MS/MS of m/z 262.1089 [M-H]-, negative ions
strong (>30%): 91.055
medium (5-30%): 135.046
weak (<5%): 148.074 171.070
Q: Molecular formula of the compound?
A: C14H17NO4
Q: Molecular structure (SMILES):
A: Cc1cccc(C(=O)N2CCOC(CC(=O)O)C2)c1
Q: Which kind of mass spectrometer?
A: Bruker timsTOF Pro 2
Q: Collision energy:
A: 60 eV
Q: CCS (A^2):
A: 227.0
